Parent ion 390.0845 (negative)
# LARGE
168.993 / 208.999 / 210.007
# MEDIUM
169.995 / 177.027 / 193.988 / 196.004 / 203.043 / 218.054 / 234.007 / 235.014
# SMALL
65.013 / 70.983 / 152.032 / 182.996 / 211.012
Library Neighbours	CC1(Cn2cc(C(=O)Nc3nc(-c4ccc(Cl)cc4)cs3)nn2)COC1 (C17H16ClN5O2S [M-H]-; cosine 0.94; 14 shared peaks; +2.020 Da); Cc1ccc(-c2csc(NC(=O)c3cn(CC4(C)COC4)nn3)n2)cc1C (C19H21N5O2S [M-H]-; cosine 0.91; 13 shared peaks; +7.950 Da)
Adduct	[M-H]-
Formula	C17H15F2N5O2S
Smiles	CC1(Cn2cc(C(=O)Nc3nc(-c4ccc(F)c(F)c4)cs3)nn2)COC1
Name	N-[4-(3,4-difluorophenyl)-1,3-thiazol-2-yl]-1-[(3-methyloxetan-3-yl)methyl]-1H-1,2,3-triazole-4-carboxamide
Instrument	Bruker timsTOF Pro 2
Collision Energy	60 eV
Ccs	199.7
